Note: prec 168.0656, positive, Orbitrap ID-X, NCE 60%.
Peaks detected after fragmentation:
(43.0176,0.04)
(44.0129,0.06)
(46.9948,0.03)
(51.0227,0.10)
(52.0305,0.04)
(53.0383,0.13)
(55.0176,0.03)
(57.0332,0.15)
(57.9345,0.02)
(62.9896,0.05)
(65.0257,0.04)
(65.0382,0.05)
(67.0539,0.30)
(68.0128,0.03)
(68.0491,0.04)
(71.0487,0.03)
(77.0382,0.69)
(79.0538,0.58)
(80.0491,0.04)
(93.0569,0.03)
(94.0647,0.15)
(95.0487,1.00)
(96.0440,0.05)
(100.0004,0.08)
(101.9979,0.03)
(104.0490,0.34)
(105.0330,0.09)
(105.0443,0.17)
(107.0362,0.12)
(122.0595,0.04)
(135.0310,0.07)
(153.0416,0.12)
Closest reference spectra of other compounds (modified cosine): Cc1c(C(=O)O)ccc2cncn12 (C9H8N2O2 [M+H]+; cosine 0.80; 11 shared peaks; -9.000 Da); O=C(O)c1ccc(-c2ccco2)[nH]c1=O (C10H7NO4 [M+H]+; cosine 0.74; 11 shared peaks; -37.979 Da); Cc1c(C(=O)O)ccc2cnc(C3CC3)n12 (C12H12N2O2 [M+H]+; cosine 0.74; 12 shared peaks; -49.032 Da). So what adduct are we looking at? [M+H]+. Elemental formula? C8H9NO3. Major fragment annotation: 107.0362 C6H5NO+, 104.0490 C7H6N+, 94.0647 C6H8N+. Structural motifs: carboxylic acid, pyridine. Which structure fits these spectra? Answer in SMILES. CCc1cc(C(=O)O)cc(=O)[nH]1.
